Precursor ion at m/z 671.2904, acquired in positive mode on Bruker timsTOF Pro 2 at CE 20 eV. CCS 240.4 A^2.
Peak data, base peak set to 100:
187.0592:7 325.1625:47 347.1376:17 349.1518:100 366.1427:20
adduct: [2M+Na]+
formula: C16H24N2O3S
